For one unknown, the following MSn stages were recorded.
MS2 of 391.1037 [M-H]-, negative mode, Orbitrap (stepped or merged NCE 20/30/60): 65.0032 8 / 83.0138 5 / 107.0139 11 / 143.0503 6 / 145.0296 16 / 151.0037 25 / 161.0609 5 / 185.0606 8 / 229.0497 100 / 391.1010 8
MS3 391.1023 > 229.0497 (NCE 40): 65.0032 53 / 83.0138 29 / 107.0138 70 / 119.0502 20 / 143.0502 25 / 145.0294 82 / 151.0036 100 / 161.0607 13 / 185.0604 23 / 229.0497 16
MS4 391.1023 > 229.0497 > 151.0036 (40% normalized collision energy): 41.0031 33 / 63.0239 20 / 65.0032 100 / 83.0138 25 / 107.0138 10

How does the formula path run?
C19H19O9- -(C6H10O5)-> C13H9O4- -(C6H6)-> C7H3O4-
Which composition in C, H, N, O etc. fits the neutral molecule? C19H20O9
Q: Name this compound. garcimangosone D
Structure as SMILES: Oc1cc(O)c(C(=O)c2ccccc2)c(OC2OC(CO)C(O)C(O)C2O)c1
